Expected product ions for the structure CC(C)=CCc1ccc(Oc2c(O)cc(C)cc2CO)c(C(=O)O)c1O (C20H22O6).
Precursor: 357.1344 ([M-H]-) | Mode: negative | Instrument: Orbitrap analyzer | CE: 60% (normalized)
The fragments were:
mz = 151.0401 152.0479 121.0294 123.0451 153.0557 135.0451 122.0373 177.0921 150.0323 107.0501 239.0713 133.0295 105.0344 225.0556 134.0372 108.0216
Rel. Int. = 100 66 63 62 60 57 56 24 19 18 16 15 13 9 9 7
ann = [C8H7O3-] [C8H8O3-] [C7H5O2-] [C7H7O2-] [C8H9O3-] [C8H7O2-] [C7H6O2-] [C11H13O2-] [C8H6O3-] [C7H7O-] [C15H11O3-] [C8H5O2-] [C7H5O-] [C14H9O3-] [C8H6O2-] [C6H4O2-]
